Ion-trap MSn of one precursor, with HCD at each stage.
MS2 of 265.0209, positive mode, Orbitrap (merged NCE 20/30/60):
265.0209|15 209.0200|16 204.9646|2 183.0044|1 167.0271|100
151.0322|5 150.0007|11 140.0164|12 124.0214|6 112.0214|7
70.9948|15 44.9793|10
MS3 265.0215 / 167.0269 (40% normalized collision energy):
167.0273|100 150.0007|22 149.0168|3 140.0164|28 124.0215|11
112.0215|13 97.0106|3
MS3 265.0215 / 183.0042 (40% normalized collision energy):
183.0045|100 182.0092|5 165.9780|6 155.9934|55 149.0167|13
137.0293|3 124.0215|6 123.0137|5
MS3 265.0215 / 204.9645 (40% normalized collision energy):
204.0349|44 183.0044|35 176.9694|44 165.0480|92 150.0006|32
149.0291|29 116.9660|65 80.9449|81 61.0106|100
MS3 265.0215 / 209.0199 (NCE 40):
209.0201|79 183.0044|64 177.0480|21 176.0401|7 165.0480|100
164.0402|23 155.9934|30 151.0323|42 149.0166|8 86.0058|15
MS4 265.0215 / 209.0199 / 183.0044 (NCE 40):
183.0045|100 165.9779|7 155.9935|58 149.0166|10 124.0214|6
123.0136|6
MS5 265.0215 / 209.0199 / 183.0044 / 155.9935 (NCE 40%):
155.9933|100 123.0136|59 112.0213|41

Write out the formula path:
C10H9N4OS2+, minus C3H2N2S gives C7H7N2OS+
C10H9N4OS2+, minus CN2O gives C9H9N2S2+, minus C2H2 gives C7H7N2S2+, minus CHN gives C6H6NS2+
adduct: [M+H]+
formula: C10H8N4OS2
smiles: n1cn(Cc2csnn2)c(=O)c2scc(C)c12
